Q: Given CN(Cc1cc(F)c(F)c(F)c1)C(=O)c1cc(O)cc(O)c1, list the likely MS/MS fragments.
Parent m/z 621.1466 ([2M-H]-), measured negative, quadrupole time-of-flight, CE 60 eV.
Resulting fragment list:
310.0695	999	C15H11F3NO3-
268.0597	221	C13H9F3NO2-
200.0328	173	C9H5F3NO-
Collision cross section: 227.2
